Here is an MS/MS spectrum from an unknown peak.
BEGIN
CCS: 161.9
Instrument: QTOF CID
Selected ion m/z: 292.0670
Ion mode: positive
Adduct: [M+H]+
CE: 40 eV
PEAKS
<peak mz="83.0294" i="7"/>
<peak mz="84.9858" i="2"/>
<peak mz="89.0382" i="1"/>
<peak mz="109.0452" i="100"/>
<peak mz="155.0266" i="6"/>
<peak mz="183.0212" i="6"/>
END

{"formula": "C12H10FN5OS", "groups": "thioether, benzene ring, aryl fluoride", "smiles": "Cc1nn2c(SCc3cccc(F)c3)nnc2nc1O"}
